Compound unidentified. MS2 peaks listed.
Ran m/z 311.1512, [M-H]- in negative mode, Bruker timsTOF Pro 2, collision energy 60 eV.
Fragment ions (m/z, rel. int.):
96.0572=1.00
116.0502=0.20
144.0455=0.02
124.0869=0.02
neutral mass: 312.1586
precursor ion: C17H19N4O2-
fragments: 116.0502 C8H6N-, 96.0572 C4H6N3-
formula: C17H20N4O2
rdbe: 10
groups: amide; benzene ring; pyrazole
smiles: N1(C(C)=O)c2ccccc2CC1C(=O)Nc1c(C)cnn1CC
